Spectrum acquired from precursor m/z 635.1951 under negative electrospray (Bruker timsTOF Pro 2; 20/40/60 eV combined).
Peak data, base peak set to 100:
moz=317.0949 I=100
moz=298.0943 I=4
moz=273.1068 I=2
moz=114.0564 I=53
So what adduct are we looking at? [2M-H]-. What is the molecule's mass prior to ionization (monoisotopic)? 318.1016. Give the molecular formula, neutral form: C16H15FN2O4. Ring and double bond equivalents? 10. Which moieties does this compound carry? carboxylic acid; amide; benzene ring; pyrrolidine; aryl fluoride. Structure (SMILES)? O=C(O)C1CCCN1C(=O)Cc1coc(-c2ccc(F)cc2)n1.
